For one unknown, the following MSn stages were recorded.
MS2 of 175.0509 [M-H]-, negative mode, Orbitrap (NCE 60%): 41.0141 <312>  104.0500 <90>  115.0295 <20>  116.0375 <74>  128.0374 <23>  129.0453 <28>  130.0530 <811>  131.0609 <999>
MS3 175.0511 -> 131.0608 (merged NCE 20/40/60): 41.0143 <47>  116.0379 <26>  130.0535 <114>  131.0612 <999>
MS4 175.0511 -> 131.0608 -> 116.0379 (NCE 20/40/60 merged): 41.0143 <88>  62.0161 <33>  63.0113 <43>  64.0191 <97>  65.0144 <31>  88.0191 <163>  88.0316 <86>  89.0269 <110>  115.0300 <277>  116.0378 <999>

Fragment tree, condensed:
C9H7N2O2- -(CO2)-> C8H7N2- -(CH3)-> C7H4N2-
Formula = C9H8N2O2
Smiles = Cc1cc(C(=O)O)c2[nH]ncc2c1
